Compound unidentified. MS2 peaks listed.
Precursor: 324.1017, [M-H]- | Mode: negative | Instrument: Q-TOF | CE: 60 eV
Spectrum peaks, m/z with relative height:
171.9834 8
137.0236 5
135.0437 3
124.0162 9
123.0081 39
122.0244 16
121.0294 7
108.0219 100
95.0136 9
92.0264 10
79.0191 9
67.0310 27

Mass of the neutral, [M-H]- basis: 324.1017 + 1.0073 = 325.1090 Da
55 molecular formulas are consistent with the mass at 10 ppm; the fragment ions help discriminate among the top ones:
C11H17F2N3O6 +1.3 ppm, 100%
C14H19N3O4S -2.0 ppm, 100%
C14H16FN3O5 +4.9 ppm, 100%
No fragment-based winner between C14H19N3O4S and C11H17F2N3O6; C14H19N3O4S is assigned (-2.0 ppm, RDBE 7).
Sub-formulas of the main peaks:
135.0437 C8H7O2-, loss of C6H11N3O2S
121.0294 C7H5O2-, loss of C7H13N3O2S
67.0310 C3H3N2-, loss of C11H15NO4S
Correct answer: COc1ccc(OC)c(S(=O)(=O)NCCCn2ccnc2)c1 with formula C14H19N3O4S
